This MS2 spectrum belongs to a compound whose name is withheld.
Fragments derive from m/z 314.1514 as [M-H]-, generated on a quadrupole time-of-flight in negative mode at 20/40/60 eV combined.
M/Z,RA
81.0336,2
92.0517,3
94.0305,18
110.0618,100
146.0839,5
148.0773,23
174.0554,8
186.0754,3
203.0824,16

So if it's [M-H]-, the molecule itself is 314.1514 + 1.0073 = 315.1587 Da.
Taking C17H21N3O3 from the 34 candidates at 10 ppm (+1.2 ppm error, RDBE 9).
Main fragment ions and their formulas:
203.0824 C11H11N2O2-, loss of C6H9NO
174.0554 C10H8NO2-, loss of C7H12N2O
148.0773 C9H10NO-, loss of C8H10N2O2
110.0618 C6H8NO-, loss of C11H12N2O2
94.0305 C5H4NO-, loss of C12H16N2O2
92.0517 C6H6N-, loss of C11H14N2O3
Substructures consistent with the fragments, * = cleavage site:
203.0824 *C(=O)NCCc1cccc(C(=O)NC)c1
174.0554 *C(=O)NCCc1cccc(C(*)=O)c1
148.0773 *Cc1cccc(C(=O)NC)c1
110.0618 *N(C)Cc1ccco1
With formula C17H21N3O3, the structure that explains the spectrum is CNC(=O)c1cccc(CCNC(=O)N(C)Cc2ccco2)c1.
